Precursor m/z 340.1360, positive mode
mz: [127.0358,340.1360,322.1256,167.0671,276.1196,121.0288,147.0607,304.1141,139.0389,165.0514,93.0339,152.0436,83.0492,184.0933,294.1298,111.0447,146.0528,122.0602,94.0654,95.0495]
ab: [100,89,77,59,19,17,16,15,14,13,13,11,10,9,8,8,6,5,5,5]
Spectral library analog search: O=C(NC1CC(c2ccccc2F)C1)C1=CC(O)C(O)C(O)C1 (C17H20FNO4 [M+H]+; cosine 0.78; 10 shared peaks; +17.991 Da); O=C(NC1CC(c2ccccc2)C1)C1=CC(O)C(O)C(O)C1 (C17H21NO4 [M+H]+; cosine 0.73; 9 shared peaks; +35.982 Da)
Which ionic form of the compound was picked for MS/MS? [M+H]+
Neutral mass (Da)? 339.1282
Which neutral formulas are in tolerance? C17H19F2NO4 (+1.5 ppm), C12H23ClFN5OS (-2.5 ppm), C14H26ClNO4S (+4.8 ppm), C12H19F6NO3 (+5.3 ppm); 54 CHNOPSFCl formulas within 10 ppm
Write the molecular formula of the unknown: C17H19F2NO4
Fragment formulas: 322.1256 C17H18F2NO3+, 304.1141 C17H16F2NO2+, 276.1196 C16H16F2NO+, 167.0671 C10H9F2+, 147.0607 C10H8F+, 139.0389 C7H7O3+, 127.0358 C7H5F2+, 121.0288 C7H5O2+
What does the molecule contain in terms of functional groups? amide, alcohol, benzene ring, aryl fluoride
Connectivity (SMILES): O=C(C1=CC(O)C(O)C(O)C1)N1CC(Cc2ccc(F)c(F)c2)C1
MS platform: Bruker timsTOF Pro 2
Collision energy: stepped 20/40/60 eV
Collision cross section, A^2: 175.8
